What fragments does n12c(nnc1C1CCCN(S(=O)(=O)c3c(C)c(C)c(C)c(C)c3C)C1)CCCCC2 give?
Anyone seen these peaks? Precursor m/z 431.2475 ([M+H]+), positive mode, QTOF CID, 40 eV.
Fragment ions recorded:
mz,intensity
119.087,4
133.102,4
138.103,50
147.118,96
151.111,9
164.119,38
177.126,4
178.134,7
188.119,6
190.135,21
191.140,12
192.146,12
193.156,3
219.161,44
221.176,31
268.135,3
283.123,100
285.122,7
367.286,41
431.249,75
CCS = 206.9
